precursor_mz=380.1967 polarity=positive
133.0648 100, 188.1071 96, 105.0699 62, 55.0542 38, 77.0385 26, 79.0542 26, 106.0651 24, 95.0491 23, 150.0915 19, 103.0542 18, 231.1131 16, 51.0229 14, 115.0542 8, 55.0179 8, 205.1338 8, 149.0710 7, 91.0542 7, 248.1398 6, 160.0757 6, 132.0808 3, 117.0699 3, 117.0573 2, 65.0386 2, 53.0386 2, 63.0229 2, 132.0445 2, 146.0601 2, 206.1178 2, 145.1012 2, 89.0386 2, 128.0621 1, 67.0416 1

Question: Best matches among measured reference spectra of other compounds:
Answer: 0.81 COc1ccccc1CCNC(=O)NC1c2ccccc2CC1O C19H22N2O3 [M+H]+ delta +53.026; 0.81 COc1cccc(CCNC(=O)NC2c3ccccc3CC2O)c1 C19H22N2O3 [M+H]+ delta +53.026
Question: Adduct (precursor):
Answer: [M+H]+
Question: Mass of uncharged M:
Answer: 379.1896
Question: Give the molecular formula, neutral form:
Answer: C22H25N3O3
Question: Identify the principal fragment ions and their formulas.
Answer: 188.1071 C12H14NO+, 150.0915 C9H12NO+, 133.0648 C9H9O+, 106.0651 C7H8N+, 105.0699 C8H9+, 79.0542 C6H7+, 77.0385 C6H5+, 55.0542 C4H7+
Question: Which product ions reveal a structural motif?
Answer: 77.0385 = phenyl
Question: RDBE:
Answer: 12
Question: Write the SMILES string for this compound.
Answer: O=C(NCc1cccc(NC(=O)C2CCC2)c1)NC1c2ccccc2CC1O
Question: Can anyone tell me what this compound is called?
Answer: N-[3-({[(2-hydroxy-2,3-dihydro-1H-inden-1-yl)carbamoyl]amino}methyl)phenyl]cyclobutanecarboxamide
Question: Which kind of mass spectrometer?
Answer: Orbitrap ID-X, MSn scans merged into one pseudo-MS2
Question: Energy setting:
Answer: stepped or merged NCE 15/20/40/60
